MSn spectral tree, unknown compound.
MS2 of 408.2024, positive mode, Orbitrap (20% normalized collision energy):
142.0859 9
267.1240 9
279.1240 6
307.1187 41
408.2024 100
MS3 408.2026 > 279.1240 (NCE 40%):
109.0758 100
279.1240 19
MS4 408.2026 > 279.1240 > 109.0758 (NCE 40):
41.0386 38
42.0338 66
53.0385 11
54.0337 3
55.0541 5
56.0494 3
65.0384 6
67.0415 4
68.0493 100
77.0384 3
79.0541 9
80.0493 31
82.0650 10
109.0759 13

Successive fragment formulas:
C22H26N5O3+ -(C6H11NO2)-> C16H15N4O+
Which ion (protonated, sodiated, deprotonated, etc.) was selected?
[M+H]+
What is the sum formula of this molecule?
C22H25N5O3
SMILES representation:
Cc1cc(C)n(-c2nc(-c3ccccc3)cc(=O)n2CC(=O)NCC2CCCO2)n1
